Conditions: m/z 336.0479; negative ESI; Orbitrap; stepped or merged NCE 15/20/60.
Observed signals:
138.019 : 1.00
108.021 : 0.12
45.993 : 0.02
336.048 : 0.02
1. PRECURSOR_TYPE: [M+Cl]-
2. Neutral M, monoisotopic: 301.0798
3. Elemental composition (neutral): C12H15NO8
4. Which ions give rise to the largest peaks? 138.019 C6H4NO3-
5. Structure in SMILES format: O=[N+]([O-])c1ccccc1OC1OC(CO)C(O)C(O)C1O
